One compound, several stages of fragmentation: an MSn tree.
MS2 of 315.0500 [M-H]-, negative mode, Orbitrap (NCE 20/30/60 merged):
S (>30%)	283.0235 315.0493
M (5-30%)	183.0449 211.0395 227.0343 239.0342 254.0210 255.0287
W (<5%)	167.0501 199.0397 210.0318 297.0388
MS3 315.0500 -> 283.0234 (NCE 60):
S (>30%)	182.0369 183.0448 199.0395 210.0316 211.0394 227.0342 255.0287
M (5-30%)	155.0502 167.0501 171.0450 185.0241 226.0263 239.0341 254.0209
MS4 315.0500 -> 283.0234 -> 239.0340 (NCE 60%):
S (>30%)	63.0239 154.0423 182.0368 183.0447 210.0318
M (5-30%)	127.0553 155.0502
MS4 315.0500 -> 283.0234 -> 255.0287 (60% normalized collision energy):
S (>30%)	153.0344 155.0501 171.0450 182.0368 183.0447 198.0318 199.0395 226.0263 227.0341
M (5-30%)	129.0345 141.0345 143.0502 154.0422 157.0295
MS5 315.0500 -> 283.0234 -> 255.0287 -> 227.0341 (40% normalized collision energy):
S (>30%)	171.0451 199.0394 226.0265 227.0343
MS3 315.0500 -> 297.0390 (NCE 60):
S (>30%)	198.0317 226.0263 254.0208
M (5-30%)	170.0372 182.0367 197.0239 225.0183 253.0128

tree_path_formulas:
C16H11O7- -(CH4O)-> C15H7O6- -(CO2)-> C14H7O4-
C16H11O7- -(CH4O)-> C15H7O6- -(CO)-> C14H7O5- -(CO)-> C13H7O4-
C16H11O7- -(H2O)-> C16H9O6-
formula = C16H12O7
smiles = COCc1c(O)cc2c(c1O)C(=O)c1c(O)cc(O)cc1C2=O
